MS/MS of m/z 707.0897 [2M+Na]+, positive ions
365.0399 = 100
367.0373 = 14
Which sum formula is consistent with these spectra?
C17H14N2O2S2
Precursor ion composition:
C34H28N4NaO4S4+
MS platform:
Bruker timsTOF Pro 2
Collision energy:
stepped 20/40/60 eV
Collision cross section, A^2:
248.9
